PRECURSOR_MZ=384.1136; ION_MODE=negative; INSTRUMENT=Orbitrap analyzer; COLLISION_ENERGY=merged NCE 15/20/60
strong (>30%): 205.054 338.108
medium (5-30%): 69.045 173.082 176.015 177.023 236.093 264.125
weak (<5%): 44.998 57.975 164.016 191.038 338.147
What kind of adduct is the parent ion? [M+HCOO]-
Provide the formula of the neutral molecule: C17H17N5OS
Elucidated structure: CCn1c(SCC(=O)Nc2ccccc2)nnc1-c1cccnc1
